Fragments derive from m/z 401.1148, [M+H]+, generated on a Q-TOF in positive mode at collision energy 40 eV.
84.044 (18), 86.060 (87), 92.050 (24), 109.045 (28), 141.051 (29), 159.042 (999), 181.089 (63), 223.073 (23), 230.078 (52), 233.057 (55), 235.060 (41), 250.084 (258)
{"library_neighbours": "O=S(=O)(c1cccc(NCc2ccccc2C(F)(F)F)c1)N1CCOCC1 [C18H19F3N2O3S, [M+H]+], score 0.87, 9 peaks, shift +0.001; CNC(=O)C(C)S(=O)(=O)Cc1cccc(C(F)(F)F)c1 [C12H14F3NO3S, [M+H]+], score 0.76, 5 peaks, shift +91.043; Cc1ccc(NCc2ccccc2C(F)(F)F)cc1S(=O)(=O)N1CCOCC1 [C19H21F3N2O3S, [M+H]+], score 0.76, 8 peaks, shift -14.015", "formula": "C18H19F3N2O3S", "smiles": "O=S(=O)(c1cccc(NCc2ccc(C(F)(F)F)cc2)c1)N1CCOCC1"}
